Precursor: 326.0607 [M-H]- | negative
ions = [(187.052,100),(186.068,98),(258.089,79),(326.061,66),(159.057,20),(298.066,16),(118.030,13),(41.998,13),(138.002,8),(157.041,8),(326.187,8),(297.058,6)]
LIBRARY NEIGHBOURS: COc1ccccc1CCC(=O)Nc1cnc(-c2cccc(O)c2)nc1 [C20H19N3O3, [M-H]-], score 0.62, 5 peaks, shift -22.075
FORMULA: C16H13N3O3S
DIAGNOSTIC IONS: 41.998 = cyanate
GROUPS: amide; benzene ring; thiophene; pyrazole
SMILES: O=C(NCc1ccsc1)c1cc(-c2ccc3c(c2)OCO3)n[nH]1
INSTRUMENT: Orbitrap ID-X
COLLISION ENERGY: NCE 30
